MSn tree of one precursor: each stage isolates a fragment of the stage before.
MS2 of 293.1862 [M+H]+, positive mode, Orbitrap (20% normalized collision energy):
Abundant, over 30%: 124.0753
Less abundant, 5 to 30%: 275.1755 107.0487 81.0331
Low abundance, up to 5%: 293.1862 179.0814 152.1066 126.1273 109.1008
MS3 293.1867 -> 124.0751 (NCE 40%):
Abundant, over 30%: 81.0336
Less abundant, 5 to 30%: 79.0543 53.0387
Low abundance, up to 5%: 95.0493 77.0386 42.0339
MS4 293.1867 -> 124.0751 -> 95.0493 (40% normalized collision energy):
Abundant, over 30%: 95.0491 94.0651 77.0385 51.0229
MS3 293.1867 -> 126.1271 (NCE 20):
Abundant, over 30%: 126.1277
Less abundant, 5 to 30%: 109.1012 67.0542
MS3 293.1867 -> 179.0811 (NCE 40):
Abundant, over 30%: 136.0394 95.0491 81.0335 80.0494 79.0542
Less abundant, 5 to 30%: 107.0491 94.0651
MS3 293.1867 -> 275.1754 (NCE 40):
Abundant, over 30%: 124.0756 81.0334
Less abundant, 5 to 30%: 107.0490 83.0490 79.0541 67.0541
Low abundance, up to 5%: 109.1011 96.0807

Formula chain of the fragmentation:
C16H25N2O3+ -(C9H15NO2)-> C7H10NO+ -(CH3N)-> C6H7O+
C16H25N2O3+ -(C8H9NO3)-> C8H16N+
C16H25N2O3+ -(C7H14O)-> C9H11N2O2+
C16H25N2O3+ -(H2O)-> C16H23N2O2+
Q: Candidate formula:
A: C16H24N2O3
Q: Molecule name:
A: 3-[(1RS&,2RS&)-2-(furan-2-yl)cyclopropyl]-1-{2-[(1RS,2RS)-2-hydroxycyclohexyl]ethyl}urea
Q: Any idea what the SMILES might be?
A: O=C(NCCC1CCCCC1O)NC1CC1c1ccco1
